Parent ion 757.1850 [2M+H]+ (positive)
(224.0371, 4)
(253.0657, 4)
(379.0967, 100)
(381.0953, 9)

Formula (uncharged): C17H18N2O6S. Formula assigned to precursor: C34H37N4O12S2+. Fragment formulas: 224.0371 C10H10NO3S+. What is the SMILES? Cc1oc(CNC(=O)c2ccc3c(c2)CCN3S(C)(=O)=O)cc1C(=O)O. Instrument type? Bruker timsTOF Pro 2. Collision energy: 20 eV. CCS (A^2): 255.3.
